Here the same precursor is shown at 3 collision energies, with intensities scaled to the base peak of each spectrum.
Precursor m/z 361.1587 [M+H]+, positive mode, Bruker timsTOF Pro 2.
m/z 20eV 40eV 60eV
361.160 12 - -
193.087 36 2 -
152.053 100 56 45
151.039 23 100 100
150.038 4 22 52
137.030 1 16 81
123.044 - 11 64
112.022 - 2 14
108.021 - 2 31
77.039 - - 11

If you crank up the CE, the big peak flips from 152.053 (C8H10NS+) to 151.039 (C8H7O3+).
Exercise: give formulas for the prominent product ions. 193.087 C11H13O3+; 152.053 C8H10NS+; 151.039 C8H7O3+; 150.038 C8H8NS+; 137.030 C7H7NS+; 123.044 C7H7O2+; 112.022 C5H6NS+; 77.039 C6H5+
Neutral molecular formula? C19H24N2O3S
What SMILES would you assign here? COc1cc(C(=O)NC(c2nc(C)cs2)C2CC2)ccc1OC(C)C
